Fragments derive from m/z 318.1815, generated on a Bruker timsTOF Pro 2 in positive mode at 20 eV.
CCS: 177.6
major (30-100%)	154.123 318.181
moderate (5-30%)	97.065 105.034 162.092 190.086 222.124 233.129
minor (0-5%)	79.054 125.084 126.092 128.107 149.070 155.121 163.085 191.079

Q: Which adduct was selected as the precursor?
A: [M+H]+
Q: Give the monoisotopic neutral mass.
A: 317.1739
Q: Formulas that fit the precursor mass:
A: C9H25ClFN7O2 (0.0 ppm), C17H23N3O3 (+0.9 ppm), C10H23N9OS (-1.3 ppm), C15H28NO4P (-4.3 ppm), C11H25F2N3O5 (-6.3 ppm); 23 CHNOPSFCl formulas within 10 ppm
Q: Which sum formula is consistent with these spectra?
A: C17H23N3O3
Q: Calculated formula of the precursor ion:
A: C17H24N3O3+
Q: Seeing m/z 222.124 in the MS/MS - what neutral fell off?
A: C6H8O
Q: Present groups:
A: alcohol, tertiary amine, benzene ring
Q: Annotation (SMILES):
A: CC(c1nnc(-c2ccccc2)o1)N(C)CC1(O)CCOCC1
